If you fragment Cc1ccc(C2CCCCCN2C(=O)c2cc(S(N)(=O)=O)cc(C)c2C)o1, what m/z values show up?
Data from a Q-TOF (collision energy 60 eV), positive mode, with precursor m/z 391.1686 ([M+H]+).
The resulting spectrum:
77.0396 34 C6H5+
79.0554 6 C6H7+
80.0514 5
91.0553 38 C7H7+
93.0707 35 C7H9+
95.0502 17 C6H7O+
103.0551 68 C8H7+
105.0581 4 C7H7N+
105.0706 7 C8H9+
109.0658 4 C7H9O+
120.0818 100 C8H10N+
121.0673 63
136.0771 7 C8H10NO+
137.0606 5
167.0173 8 C8H7O2S+
184.0437 49 C8H10NO2S+
212.0392 70 C9H10NO3S+
CCS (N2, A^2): 192.6
